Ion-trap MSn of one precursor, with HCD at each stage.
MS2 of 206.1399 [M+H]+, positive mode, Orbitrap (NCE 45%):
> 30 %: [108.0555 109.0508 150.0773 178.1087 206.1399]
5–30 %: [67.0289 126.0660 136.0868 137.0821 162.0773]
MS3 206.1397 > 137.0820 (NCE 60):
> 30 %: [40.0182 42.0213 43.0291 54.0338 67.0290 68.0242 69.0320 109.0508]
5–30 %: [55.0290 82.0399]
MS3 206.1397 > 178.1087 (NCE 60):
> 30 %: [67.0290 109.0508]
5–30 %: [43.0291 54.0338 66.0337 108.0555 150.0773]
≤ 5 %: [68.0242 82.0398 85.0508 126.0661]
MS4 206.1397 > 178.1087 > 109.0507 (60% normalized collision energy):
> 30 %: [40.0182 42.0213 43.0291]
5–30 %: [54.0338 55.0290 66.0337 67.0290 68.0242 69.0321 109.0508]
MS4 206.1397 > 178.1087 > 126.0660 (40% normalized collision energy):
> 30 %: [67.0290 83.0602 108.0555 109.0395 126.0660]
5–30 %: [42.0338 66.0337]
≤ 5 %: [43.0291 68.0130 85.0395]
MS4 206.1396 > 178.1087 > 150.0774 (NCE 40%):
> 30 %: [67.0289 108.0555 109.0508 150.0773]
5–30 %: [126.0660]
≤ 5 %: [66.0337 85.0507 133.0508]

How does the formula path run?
C10H16N5+ -(C2H4)-> C8H12N5+ -(C2H4)-> C6H8N5+
Formula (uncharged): C10H15N5. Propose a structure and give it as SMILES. CCN(CC)c1cc(C)nc2ncnn12. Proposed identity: trapidil.
